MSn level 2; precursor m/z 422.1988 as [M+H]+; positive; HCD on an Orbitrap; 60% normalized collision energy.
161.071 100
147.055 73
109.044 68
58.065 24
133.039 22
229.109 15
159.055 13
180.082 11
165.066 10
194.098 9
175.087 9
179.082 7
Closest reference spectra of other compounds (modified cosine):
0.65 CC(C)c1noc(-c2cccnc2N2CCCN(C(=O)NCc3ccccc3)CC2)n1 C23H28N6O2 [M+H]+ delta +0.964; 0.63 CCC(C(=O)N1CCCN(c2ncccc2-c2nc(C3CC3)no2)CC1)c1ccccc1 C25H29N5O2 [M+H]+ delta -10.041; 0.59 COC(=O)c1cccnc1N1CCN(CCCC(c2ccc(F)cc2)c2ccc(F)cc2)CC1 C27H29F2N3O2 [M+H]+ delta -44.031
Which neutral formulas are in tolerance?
C23H24FN5O2 (+0.3 ppm), C18H24F5N5O (+3.4 ppm), C26H31NS2 (+4.1 ppm); 57 CHNOPSFCl formulas within 5 ppm
Empirical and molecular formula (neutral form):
C23H24FN5O2
Peak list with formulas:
229.109 C12H13N4O+, 194.098 C11H13FNO+, 180.082 C10H11FNO+, 175.087 C10H11N2O+, 109.044 C7H6F+, 58.065 C3H8N+
Substructure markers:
109.044 = fluorobenzyl
Give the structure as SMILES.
O=C(Cc1ccc(F)cc1)N1CCCN(c2ncccc2-c2nc(C3CC3)no2)CC1
Name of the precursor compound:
1-{4-[3-(3-CYCLOPROPYL-1,2,4-OXADIAZOL-5-YL)PYRIDIN-2-YL]-1,4-DIAZEPAN-1-YL}-2-(4-FLUOROPHENYL)ETHAN-1-ONE
